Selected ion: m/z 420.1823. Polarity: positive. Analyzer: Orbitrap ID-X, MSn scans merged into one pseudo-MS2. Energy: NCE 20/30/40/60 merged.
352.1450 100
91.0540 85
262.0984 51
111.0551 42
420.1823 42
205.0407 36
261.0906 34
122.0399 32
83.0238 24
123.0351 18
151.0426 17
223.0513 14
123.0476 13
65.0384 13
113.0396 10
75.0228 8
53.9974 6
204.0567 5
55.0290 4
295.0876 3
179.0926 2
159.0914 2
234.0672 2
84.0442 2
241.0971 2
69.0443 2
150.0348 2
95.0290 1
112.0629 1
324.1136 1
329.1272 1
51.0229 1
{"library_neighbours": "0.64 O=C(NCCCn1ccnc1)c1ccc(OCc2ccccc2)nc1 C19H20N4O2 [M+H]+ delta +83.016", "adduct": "[M+H]+", "candidate_formulas": "C23H22FN5O2 (-1.7 ppm), C17H28Cl2FN7 (-4.1 ppm), C20H23F2N5O3 (-4.5 ppm), C14H31ClFN5O4S (-4.6 ppm); 65 CHNOPSFCl formulas within 5 ppm", "formula": "C23H22FN5O2", "fragments": "352.1450 C20H19FN3O2+; 262.0984 C13H13FN3O2+; 91.0540 C7H7+", "diagnostic_ions": "91.0540 = benzyl/tropylium", "smiles": "O=C(NCCCn1ccnc1)c1nn(-c2ccc(F)cc2)cc1OCc1ccccc1"}
